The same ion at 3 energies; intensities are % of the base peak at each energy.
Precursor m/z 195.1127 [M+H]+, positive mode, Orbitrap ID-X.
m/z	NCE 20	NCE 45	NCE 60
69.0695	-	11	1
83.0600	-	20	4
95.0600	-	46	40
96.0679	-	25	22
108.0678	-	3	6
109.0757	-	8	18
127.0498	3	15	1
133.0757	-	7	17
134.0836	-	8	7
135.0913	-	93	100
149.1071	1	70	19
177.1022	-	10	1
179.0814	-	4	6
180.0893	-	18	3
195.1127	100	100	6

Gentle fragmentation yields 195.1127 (C10H15N2O2+) as the main ion, while stronger fragmentation makes 135.0913 (C8H11N2+) the main ion.
formula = C10H14N2O2
smiles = Cc1cn2c(n1)C(C)CC(C(=O)O)C2
